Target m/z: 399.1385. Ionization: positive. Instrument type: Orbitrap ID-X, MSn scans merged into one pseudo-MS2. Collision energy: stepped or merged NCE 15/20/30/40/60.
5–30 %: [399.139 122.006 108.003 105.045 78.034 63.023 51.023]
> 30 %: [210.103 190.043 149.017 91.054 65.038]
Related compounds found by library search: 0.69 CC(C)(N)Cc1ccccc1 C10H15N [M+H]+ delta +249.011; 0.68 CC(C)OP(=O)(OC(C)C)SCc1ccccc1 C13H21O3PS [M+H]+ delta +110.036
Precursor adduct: [M+H]+
Theoretical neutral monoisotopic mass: 398.1314
Molecular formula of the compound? C22H18N6S
What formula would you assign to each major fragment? 190.043 C9H8N3S+, 91.054 C7H7+
What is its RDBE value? 17
Molecular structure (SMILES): c1ccc(CSc2nnc(Cn3nnc4ccccc43)n2-c2ccccc2)cc1
